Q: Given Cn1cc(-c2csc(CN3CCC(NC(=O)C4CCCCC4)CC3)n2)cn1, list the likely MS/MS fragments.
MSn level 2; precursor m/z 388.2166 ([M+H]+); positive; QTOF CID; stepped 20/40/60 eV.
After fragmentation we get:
70.0655 0.28 [C4H8N+] | 83.0859 0.22 [C6H11+] | 113.1081 0.29 [C6H13N2+]
138.0255 0.21 [C6H6N2S+] | 178.0441 0.23 [C8H8N3S+] | 180.1391 0.19 [C11H18NO+]
194.1547 0.02 [C12H20NO+] | 223.1809 0.36 [C13H23N2O+] | 261.1167 0.05 [C13H17N4S+]
388.2175 1.00 [C20H30N5OS+]
